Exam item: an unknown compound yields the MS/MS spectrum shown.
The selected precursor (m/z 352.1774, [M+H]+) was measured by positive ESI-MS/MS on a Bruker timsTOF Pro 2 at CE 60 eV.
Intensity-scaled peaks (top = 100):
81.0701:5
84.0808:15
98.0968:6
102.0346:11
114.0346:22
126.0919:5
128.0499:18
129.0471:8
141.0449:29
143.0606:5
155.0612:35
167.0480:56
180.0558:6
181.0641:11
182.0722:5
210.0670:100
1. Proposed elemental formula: C19H21N5O2
2. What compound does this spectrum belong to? 1-(3-cyanophenyl)-N-(2,2-dimethyl-6-oxopiperidin-3-yl)-5-methyl-1H-pyrazole-3-carboxamide
3. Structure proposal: c1(C)cc(C(=O)NC2CCC(=O)NC2(C)C)nn1-c1cccc(C#N)c1
